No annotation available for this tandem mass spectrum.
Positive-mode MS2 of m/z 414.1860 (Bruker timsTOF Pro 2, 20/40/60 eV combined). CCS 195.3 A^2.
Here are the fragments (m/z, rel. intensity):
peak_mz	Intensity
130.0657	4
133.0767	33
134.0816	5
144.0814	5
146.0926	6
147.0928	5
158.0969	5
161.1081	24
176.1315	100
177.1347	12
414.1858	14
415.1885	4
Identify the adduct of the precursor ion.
[M+H]+
What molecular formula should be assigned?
C22H27N3O3S
Present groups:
amide; aniline nitrogen; sulfonamide; benzene ring
Annotation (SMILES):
CC(=O)N1CCCc2cc(S(=O)(=O)N3c4ccccc4N(C)CCC3C)ccc21
